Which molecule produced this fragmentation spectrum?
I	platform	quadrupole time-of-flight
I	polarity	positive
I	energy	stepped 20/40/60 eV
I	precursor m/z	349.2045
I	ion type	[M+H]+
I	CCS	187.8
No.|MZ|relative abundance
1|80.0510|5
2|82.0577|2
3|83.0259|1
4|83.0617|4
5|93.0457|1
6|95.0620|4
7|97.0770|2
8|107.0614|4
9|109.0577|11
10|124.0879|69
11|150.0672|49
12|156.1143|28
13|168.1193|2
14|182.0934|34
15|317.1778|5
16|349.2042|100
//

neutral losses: CH4O (methanol) to 317.1778
formula: C18H25FN4O2
smiles: N(C(=O)NCC(C)(C)c1ccccc1F)c1cc(CCOC)nn1C
